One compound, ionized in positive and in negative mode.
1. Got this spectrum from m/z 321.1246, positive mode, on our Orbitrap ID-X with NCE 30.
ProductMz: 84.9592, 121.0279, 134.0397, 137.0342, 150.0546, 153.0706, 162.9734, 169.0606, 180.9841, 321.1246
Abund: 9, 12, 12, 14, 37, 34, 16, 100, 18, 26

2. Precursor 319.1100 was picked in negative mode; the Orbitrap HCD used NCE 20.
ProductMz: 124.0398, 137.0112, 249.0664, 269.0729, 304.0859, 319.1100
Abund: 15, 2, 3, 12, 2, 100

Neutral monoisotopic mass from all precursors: 320.1173 from 321.1246 as [M+H]+, 320.1173 from 319.1100 as [M-H]-.
{"formula": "C16H17FN2O4", "fragments": "from the [M+H]+ precursor, 169.0606 C7H9N2O3+, 153.0706 C9H10FO+, 150.0546 C8H8NO2+, 137.0342 C6H5N2O2+, 134.0397 C8H5FN+", "smiles": "COc1ccc(C(C)NC(=O)c2c[nH]c(=O)cc2OC)cc1F"}
